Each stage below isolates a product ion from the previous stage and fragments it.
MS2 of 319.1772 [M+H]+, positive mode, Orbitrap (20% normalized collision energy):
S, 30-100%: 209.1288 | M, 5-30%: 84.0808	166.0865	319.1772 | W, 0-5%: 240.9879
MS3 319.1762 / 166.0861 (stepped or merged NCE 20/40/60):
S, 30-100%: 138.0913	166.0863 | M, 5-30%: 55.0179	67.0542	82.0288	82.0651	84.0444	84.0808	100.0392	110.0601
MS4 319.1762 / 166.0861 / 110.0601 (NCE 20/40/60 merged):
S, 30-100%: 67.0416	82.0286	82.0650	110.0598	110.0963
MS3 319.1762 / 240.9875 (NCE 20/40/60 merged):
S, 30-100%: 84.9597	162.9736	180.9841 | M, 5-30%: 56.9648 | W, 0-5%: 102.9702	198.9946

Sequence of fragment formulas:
C16H23N4O3+, minus C7H11N3O gives C9H12NO2+, minus C3H4O gives C6H8NO+
{"formula": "C16H22N4O3", "smiles": "Cc1ccc(OC2CCCN(C(=O)C3CC(=O)N(C)C3)C2)nn1"}
